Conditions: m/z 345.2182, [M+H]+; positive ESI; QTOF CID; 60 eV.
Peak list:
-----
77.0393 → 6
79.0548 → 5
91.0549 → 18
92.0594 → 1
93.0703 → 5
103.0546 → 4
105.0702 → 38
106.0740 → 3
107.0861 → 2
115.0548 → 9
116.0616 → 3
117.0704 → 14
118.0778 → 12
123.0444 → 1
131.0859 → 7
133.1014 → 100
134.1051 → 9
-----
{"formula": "C20H28N2O3", "fragments": "133.1014 C10H13+; 105.0702 C8H9+; 91.0549 C7H7+", "diagnostic_ions": "91.0549 = benzyl/tropylium; 77.0393 = phenyl", "groups": "amide, alcohol, secondary amine, benzene ring, furan", "smiles": "o1c(C)cc(C(=O)NCC(CO)NCc2c(C)cc(C)cc2C)c1C"}
